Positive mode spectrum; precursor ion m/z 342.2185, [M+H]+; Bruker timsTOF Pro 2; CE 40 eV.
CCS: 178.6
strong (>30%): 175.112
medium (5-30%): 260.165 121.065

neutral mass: 341.2103
precursor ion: C20H28N3O2+
fragments: 260.165 C16H22NO2+; 175.112 C12H15O+; 121.065 C8H9O+
formula: C20H27N3O2
rdbe: 9
groups: amide; methoxy; benzene ring; imidazole
smiles: COc1cccc(C2(C(=O)NCCCn3ccnc3C)CCCC2)c1
name: 1-(3-methoxyphenyl)-N-[3-(2-methyl-1H-imidazol-1-yl)propyl]cyclopentane-1-carboxamide
